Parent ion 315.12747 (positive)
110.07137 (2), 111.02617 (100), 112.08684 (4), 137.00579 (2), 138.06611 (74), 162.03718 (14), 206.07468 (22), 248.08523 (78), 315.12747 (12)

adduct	[M+H]+
neutral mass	314.1201
candidate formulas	C16H18N4OS (+0.2 ppm), C17H24Cl2O (-0.7 ppm), C10H21Cl2FN6 (+4.2 ppm); 20 CHNOPSFCl formulas within 5 ppm
formula	C16H18N4OS
rdbe	10
groups	amide; thiophene; pyrazole
smiles	Cc1n[nH]c(C)c1NC(=O)CC(c1ccsc1)n1cccc1
name	EiM08-39301
instrument	Orbitrap ID-X
collision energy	15% (normalized)
